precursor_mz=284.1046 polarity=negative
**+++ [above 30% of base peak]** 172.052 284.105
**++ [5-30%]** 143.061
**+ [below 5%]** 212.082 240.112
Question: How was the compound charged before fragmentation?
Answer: [M-H]-
Question: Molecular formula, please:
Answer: C15H15N3O3
Question: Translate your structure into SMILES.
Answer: O=C(O)CC1(NC(=O)c2ccc3cccnc3n2)CCC1
Question: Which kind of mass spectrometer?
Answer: Bruker timsTOF Pro 2
Question: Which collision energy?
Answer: stepped 20/40/60 eV
Question: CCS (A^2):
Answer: 172.9
